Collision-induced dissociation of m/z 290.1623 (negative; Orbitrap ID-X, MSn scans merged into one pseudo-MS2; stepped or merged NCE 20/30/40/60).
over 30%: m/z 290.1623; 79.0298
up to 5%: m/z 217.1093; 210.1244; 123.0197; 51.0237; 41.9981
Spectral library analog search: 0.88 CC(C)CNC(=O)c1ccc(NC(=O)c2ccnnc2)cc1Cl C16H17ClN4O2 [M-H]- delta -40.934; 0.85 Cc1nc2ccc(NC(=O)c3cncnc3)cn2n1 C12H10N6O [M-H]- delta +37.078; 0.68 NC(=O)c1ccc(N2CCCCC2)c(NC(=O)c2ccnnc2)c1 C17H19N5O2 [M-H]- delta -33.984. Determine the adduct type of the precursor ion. [M-H]-. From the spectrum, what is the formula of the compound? C14H21N5O2. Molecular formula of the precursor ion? C14H20N5O2-. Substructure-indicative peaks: 41.9981 = cyanate. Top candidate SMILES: CN(C)C(=O)CN1CCC(NC(=O)c2ccnnc2)CC1.
